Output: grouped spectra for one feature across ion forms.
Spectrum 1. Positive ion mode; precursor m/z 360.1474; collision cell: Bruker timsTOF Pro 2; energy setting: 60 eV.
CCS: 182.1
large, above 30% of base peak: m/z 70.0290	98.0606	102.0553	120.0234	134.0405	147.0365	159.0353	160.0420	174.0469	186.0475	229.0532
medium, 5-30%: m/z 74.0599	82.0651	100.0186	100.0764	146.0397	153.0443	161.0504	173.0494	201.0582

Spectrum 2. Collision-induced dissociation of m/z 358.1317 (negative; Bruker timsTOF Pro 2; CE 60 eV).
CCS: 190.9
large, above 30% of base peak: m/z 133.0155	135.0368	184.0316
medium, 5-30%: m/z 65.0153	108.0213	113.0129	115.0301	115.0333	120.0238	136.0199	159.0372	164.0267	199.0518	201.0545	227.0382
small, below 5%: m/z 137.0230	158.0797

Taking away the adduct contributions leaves 359.1401 from 360.1474 as [M+H]+; 359.1390 from 358.1317 as [M-H]-.
- Provide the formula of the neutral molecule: C17H18FN5O3
- For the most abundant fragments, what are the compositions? from the [M+H]+ precursor, 229.0532 C11H6FN4O+; 186.0475 C10H5FN3+; 174.0469 C9H5FN3+; 159.0353 C9H4FN2+; 98.0606 C5H8NO+
- Inferred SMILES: COCC1CN(C(=O)Nc2ccn(-c3cccc(F)c3C#N)n2)CCO1
